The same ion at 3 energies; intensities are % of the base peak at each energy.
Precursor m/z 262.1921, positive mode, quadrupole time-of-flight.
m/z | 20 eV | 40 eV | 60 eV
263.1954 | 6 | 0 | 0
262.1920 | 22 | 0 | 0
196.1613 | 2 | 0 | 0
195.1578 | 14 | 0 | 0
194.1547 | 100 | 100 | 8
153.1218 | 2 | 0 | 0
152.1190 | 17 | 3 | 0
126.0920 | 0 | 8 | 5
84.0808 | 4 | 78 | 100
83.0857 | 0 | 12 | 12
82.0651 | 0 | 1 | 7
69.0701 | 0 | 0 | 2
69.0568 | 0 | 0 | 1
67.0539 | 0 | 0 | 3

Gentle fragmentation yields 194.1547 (C12H20NO+) as the main ion, while stronger fragmentation makes 84.0808 (C5H10N+) the main ion.
Adduct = [M+H]+
Fragments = 194.1547 C12H20NO+; 152.1190 C8H14N3+; 84.0808 C5H10N+; 83.0857 C6H11+
Formula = C15H23N3O
Smiles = C1CCN(C(=O)CC2CCCC2)C1Cn1cccn1
